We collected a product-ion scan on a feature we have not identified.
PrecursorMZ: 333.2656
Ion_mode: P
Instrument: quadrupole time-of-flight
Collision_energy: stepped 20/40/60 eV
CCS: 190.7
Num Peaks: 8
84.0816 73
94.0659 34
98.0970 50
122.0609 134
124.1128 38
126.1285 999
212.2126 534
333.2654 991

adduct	[M+H]+
diagnostic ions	84.0816 = tetrahydropyridinium (piperidine type)
formula	C19H32N4O
rdbe	6
smiles	CCCN1CCC(N2CCN(Cc3nc(C)ccc3O)CC2)CC1
